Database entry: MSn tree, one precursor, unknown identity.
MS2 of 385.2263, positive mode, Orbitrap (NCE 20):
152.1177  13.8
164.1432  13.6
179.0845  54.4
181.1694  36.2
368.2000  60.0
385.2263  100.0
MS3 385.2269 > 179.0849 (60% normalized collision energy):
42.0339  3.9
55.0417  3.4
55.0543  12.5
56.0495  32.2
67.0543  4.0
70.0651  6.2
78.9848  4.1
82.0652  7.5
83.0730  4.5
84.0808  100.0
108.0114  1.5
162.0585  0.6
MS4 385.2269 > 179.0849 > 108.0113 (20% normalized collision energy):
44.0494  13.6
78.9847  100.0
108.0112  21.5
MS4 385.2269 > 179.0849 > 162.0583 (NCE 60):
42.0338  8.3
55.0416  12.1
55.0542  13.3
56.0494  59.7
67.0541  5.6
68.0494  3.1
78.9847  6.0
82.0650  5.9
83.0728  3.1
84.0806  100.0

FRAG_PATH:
C18H33N4O3S+ -(C12H18N2O)-> C6H15N2O2S+ -(C4H9N)-> C2H6NO2S+
C18H33N4O3S+ -(C12H18N2O)-> C6H15N2O2S+ -(H3N)-> C6H12NO2S+
Precursor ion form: [M+H]+. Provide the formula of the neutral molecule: C18H32N4O3S. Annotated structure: CS(=O)(=O)N1CCCC1CNC(=O)NCC1(N)C2CC3CC(C2)CC1C3.
